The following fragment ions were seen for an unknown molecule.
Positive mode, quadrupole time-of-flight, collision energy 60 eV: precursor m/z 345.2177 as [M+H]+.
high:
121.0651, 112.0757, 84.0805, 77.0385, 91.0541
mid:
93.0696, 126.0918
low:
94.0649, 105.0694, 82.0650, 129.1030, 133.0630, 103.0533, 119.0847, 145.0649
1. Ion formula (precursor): C20H29N2O3+
2. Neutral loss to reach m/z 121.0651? C12H20N2O2
3. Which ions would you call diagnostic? 91.0541 = benzyl/tropylium, 84.0805 = tetrahydropyridinium (piperidine type), 77.0385 = phenyl
4. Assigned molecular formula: C20H28N2O3
5. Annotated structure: CC(=O)N1CCC(C(=O)NCc2ccc(C)cc2OCC2CC2)CC1
